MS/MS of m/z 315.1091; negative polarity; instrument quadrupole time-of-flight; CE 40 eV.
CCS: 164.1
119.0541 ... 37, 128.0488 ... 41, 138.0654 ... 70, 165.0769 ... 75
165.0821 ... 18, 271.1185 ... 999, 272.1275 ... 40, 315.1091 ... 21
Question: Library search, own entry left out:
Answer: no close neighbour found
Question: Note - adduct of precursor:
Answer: [M-H]-
Question: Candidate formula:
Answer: C15H16N4O4
Question: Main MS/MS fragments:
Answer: 271.1185 C14H15N4O2-; 165.0769 C7H9N4O-; 138.0654 C6H8N3O-; 128.0488 C9H6N-
Question: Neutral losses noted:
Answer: CO2 (carbon dioxide) to 271.1185
Question: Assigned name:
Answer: 4-[3-(5-oxo-2,5-dihydro-1H-1,2,4-triazol-3-yl)piperidine-1-carbonyl]benzoic acid
Question: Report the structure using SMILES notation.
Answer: c1cc(C(=O)O)ccc1C(=O)N1CCCC(c2nc(=O)[nH][nH]2)C1
